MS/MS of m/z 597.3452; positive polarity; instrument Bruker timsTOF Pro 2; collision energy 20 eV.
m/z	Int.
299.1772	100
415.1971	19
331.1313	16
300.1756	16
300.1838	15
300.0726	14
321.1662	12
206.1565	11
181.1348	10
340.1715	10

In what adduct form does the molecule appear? [2M+H]+
Based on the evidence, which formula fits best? C18H22N2O2
What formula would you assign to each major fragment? 299.1772 C18H23N2O2+
Double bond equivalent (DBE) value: 9
Top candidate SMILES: COc1cccc(CC2CCN(C(=O)c3ccc[nH]3)CC2)c1
